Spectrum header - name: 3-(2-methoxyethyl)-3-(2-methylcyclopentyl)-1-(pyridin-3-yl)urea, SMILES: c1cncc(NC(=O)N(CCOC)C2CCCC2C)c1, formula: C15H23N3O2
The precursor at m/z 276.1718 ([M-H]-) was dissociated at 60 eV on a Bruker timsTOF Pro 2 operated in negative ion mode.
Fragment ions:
93.046 999 C5H5N2-
117.057 107
119.063 153 C7H7N2-
124.112 213 C8H14N-
